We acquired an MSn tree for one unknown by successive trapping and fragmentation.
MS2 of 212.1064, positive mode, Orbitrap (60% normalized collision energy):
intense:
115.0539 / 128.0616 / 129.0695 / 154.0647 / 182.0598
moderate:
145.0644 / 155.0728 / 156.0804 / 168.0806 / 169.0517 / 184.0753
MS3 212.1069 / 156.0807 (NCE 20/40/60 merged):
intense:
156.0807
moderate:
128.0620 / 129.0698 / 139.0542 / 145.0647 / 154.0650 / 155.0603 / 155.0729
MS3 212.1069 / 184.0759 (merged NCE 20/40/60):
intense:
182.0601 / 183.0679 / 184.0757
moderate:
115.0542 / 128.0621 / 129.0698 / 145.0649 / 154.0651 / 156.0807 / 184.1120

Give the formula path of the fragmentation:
C14H14NO+, minus C3H4O gives C11H10N+
C14H14NO+, minus C2H4 gives C12H10NO+
1. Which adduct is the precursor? [M+H-H2O]+
2. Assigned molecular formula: C14H15NO2
3. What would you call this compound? 1-Ethyl-2-methyl-4-phenyl-1H-pyrrole-3-carboxylic acid
4. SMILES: CCn1cc(-c2ccccc2)c(C(=O)O)c1C
